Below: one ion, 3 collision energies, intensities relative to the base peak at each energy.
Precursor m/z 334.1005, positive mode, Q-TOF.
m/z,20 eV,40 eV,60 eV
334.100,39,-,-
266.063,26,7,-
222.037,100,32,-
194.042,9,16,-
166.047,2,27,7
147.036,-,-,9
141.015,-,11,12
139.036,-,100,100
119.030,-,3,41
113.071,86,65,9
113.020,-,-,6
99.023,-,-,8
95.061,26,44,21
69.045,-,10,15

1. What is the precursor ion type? [M+H]+
2. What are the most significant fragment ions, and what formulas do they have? 266.063 C13H10F2NO3+; 222.037 C11H6F2NO2+; 194.042 C10H6F2NO+; 166.047 C9H6F2N+; 113.071 C5H9N2O+; 95.061 C5H7N2+; 69.045 C3H5N2+
3. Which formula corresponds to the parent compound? C16H13F2N3O3
4. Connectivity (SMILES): O=C(Cc1coc(-c2ccc(F)c(F)c2)n1)OCCn1cccn1
